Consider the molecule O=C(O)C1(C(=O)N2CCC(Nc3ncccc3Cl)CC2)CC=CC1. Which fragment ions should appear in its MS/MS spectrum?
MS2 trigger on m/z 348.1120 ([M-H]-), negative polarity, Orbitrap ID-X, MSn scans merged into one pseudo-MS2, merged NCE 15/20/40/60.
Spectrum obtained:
	41.9983: 2 CNO-
	91.0301: 24 C5H3N2-
	127.0069: 18 C5H4ClN2-
	153.0224: 7 C7H6ClN2-
	181.0539: 3 C9H10ClN2-
	210.0804: 42 C10H13ClN3-
	304.1220: 100 C16H19ClN3O-
